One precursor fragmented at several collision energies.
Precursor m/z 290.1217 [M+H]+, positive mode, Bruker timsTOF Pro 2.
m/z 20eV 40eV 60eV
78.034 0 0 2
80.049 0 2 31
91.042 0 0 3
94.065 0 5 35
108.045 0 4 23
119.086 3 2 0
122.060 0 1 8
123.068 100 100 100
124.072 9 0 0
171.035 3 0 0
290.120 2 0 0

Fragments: 123.068 C7H9NO+, 108.045 C6H6NO+, 94.065 C6H8N+, 80.049 C5H6N+
Formula: C16H19NO2S
Smiles: Cc1cc(C)cc(CS(=O)Cc2ccn(C)c(=O)c2)c1
